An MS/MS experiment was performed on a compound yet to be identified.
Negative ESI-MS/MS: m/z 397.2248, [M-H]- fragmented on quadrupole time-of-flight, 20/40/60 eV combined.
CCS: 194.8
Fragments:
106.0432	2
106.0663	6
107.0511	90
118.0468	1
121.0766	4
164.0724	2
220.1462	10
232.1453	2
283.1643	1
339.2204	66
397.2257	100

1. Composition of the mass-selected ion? C22H29N4O3-
2. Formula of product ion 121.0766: C7H9N2-
3. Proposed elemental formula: C22H30N4O3
4. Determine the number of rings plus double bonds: 10
5. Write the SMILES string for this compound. Cc1ccccc1OCC(=O)NCC1CC(=O)N(C(C)(C)C)C1c1cnn(C)c1
